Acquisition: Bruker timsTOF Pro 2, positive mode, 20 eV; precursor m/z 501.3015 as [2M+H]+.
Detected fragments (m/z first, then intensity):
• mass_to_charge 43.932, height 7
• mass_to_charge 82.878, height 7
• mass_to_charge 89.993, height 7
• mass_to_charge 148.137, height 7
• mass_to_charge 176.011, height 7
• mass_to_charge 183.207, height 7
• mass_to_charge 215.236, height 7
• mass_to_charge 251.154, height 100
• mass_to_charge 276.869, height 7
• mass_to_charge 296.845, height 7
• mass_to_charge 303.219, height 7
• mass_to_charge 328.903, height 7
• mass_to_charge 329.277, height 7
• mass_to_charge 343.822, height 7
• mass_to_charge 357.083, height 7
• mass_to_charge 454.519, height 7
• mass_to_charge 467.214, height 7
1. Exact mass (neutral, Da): 250.1481
2. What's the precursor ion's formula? C28H39F2N4O2+
3. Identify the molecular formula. C14H19FN2O
4. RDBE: 6
5. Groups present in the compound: urea, benzene ring, aryl fluoride
6. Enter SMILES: CNC(=O)NCC1(c2ccc(F)cc2)CCCC1
